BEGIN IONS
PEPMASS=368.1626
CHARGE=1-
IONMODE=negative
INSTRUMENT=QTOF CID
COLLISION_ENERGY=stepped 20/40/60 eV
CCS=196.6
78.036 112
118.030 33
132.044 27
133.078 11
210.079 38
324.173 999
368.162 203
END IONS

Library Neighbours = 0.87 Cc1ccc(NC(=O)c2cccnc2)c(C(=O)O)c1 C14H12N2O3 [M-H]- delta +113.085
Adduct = [M-H]-
Candidate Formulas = C23H22F3N (-1.5 ppm), C17H30ClF2NOS (-1.6 ppm), C20H23N3O4 (+2.8 ppm); 64 CHNOPSFCl formulas within 10 ppm
Formula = C20H23N3O4
Groups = carboxylic acid; amide; alcohol; tertiary amine; benzene ring; pyridine; piperidine
Smiles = O=C(Nc1cccc(CN2CCC(CO)CC2)c1)c1ccc(C(=O)O)nc1
